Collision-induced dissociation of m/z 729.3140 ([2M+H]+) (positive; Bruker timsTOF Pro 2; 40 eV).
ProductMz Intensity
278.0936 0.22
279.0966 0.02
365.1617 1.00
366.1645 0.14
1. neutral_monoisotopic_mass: 364.1535
2. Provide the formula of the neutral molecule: C20H20N4O3
3. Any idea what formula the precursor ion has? C40H41N8O6+
4. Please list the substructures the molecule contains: amide, benzene ring, pyridine, morpholine, imidazole
5. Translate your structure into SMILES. Cc1ccc(NC(=O)c2cnc3ccccn23)cc1C(=O)N1CCOCC1
6. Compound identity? N-[4-methyl-3-(morpholine-4-carbonyl)phenyl]imidazo[1,2-a]pyridine-3-carboxamide
